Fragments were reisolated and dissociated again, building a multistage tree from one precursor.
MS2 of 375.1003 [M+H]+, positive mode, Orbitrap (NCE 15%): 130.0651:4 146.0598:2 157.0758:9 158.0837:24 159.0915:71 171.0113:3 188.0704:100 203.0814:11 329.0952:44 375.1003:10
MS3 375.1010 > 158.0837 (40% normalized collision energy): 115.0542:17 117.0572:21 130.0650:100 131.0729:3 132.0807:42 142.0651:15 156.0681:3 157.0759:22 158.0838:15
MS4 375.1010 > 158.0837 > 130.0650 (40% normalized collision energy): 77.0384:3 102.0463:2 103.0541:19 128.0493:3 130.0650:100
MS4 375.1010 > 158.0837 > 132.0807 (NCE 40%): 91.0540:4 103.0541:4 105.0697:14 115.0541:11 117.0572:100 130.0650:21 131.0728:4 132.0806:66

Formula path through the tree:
C18H19N2O5S+ -(C8H9O5S)-> C10H10N2+ -(CH2N)-> C9H8N+
C18H19N2O5S+ -(C8H9O5S)-> C10H10N2+ -(CN)-> C9H10N+
So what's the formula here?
C18H18N2O5S
Proposed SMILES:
COc1ccc(S(=O)(=O)NC(Cc2c[nH]c3ccccc23)C(=O)O)cc1
